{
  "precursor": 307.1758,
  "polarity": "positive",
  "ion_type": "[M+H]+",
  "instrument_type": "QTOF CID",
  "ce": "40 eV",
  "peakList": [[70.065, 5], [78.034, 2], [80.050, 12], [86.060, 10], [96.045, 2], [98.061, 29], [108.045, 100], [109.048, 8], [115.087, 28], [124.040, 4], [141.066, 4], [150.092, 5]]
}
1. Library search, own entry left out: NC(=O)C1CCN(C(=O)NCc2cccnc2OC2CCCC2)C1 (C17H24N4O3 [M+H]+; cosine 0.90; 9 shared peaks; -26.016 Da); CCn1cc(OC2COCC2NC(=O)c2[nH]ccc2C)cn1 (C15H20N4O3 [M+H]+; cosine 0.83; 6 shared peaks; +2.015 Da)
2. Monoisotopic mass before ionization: 306.1692
3. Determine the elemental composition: C15H22N4O3
4. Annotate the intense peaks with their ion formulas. 150.092 C9H12NO+; 124.040 C6H6NO2+; 115.087 C5H11N2O+; 108.045 C6H6NO+; 98.061 C5H8NO+; 86.060 C4H8NO+; 80.050 C5H6N+; 70.065 C4H8N+
5. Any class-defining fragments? 70.065 = pyrrolinium (proline/pyrrolidine immonium)
6. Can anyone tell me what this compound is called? N1-{[2-(propan-2-yloxy)pyridin-3-yl]methyl}pyrrolidine-1,3-dicarboxamide
7. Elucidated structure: CC(C)Oc1ncccc1CNC(=O)N1CCC(C(N)=O)C1
